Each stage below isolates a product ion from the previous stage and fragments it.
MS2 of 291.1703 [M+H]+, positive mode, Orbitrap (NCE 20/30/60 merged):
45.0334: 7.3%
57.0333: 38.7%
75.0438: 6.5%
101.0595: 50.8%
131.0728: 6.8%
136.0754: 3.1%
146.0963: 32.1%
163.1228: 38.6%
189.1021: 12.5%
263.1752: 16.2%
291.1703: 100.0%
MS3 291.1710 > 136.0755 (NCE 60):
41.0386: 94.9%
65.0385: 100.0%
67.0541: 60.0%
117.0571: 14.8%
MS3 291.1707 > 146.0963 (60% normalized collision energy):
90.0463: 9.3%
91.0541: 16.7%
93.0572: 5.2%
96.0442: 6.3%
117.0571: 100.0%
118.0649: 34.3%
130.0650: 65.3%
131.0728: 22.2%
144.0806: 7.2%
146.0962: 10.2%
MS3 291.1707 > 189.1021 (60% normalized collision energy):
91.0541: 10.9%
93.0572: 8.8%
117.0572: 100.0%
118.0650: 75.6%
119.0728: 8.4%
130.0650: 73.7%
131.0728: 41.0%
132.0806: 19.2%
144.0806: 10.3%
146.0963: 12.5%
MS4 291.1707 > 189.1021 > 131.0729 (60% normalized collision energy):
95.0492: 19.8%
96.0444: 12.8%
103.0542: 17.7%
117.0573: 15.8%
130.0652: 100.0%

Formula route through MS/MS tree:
C16H23N2O3+ -(C8H13NO2)-> C8H10NO+
C16H23N2O3+ -(C6H11NO3)-> C10H12N+
C16H23N2O3+ -(C5H10O2)-> C11H13N2O+ -(C2H4NO)-> C9H9N+
Q: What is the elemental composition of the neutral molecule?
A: C16H22N2O3
Q: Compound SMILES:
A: CC1OCCOC1C(=O)N1CCC(c2ccccn2)CC1
